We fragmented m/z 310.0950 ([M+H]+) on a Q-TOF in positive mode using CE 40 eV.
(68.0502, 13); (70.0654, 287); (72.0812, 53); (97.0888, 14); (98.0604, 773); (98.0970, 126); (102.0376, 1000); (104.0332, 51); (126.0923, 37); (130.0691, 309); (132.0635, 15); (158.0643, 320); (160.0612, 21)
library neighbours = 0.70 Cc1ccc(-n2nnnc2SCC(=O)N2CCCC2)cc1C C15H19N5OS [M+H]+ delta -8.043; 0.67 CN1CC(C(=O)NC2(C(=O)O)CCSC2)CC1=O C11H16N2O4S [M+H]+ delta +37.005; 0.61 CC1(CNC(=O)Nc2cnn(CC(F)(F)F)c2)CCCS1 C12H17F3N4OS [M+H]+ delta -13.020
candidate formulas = C10H20ClF3NO2P (+1.6 ppm), C9H17Cl2N7O (+1.8 ppm), C10H14F3N5OS (+2.0 ppm), C14H19Cl2F2N (+4.7 ppm); 51 CHNOPSFCl formulas within 10 ppm
formula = C10H14F3N5OS
fragments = 130.0691 C6H12NS+; 102.0376 C4H8NS+; 98.0970 C6H12N+; 98.0604 C5H8NO+; 70.0654 C4H8N+
smiles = CC(Sc1nnnn1CC(F)(F)F)C(=O)N1CCCC1
